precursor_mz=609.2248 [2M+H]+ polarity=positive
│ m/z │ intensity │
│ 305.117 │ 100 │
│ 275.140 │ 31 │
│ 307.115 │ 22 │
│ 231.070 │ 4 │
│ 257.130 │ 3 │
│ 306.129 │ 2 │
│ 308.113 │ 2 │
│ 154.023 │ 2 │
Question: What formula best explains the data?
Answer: C15H17ClN4O
Question: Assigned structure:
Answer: CN1C(=O)NC2CN(Cc3ccc(Cl)cc3C#N)CCC21
Question: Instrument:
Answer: Bruker timsTOF Pro 2
Question: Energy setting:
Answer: 40 eV
Question: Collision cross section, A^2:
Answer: 232.7
